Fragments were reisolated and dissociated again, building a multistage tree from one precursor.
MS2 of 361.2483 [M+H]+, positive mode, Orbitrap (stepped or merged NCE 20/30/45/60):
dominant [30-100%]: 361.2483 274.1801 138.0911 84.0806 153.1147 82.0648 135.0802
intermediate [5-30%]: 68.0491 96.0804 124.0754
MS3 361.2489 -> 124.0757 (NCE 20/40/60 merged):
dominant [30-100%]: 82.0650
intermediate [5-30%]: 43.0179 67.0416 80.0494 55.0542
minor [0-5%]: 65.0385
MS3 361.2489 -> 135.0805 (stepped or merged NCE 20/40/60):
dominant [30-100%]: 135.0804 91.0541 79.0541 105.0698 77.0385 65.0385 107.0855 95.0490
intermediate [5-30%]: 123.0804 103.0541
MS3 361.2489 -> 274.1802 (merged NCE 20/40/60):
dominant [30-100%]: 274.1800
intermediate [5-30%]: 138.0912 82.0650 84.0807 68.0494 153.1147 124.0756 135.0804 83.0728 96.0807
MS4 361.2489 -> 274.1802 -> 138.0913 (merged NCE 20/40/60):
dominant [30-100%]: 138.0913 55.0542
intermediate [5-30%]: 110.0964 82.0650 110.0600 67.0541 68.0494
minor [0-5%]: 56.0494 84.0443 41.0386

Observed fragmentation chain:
C21H33N2O3+ -(C14H23NO2)-> C7H10NO+
C21H33N2O3+ -(C12H22N2O2)-> C9H11O+
C21H33N2O3+ -(C4H9NO)-> C17H24NO2+ -(C9H12O)-> C8H12NO+
{"formula": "C21H32N2O3", "smiles": "C1CCCN(C(=O)COc2cc(C)cc(C)c2)C1CCN1CCOCC1"}
